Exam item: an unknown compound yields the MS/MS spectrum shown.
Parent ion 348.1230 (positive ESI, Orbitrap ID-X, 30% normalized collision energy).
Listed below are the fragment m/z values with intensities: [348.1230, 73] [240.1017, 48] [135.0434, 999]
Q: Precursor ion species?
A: [M+H]+
Q: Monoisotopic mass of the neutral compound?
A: 347.1158
Q: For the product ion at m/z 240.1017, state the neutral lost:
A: C6H4O2
Q: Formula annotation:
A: C21H17NO4
Q: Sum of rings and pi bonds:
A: 14
Q: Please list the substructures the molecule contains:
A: amide, methoxy, benzene ring
Q: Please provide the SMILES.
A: COc1ccccc1C(=O)Nc1ccc2c(c1)COc1ccccc1O2
